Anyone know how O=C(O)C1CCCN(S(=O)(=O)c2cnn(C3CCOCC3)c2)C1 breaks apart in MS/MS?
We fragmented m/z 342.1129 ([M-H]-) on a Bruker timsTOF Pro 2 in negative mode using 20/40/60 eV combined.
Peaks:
{77.964, 2%} <NO2S->
{93.043, 4%}
{93.046, 5%} <C5H5N2->
{151.089, 78%} <C8H11N2O->
{230.064, 3%}
{298.122, 63%} <C13H20N3O3S->
{342.113, 100%} <C14H20N3O5S->
